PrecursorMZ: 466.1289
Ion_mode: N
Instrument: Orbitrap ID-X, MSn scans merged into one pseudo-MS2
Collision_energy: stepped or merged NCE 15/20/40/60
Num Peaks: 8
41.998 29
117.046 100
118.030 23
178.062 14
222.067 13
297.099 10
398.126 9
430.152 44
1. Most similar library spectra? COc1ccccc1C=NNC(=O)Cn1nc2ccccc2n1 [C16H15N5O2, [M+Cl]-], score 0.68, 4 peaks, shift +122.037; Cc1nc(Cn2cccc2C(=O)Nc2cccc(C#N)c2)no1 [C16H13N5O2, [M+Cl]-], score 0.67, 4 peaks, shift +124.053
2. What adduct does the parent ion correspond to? [M+Cl]-
3. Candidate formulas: C13H25ClF3N9S (+0.2 ppm), C23H21N5O4 (+0.3 ppm), C16H31Cl2N3O6 (+1.2 ppm), C17H31F2NO5S2 (-3.9 ppm); 85 CHNOPSFCl formulas within 5 ppm
4. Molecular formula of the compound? C23H21N5O4
5. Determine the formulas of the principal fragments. 430.152 C23H20N5O4-, 117.046 C7H5N2-, 41.998 CNO-
6. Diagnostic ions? 41.998 = cyanate
7. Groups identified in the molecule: amide; methoxy; benzene ring; pyridine
8. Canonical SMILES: COc1ccccc1C=NNC(=O)c1cccc(C(=O)NN=Cc2ccccc2OC)n1
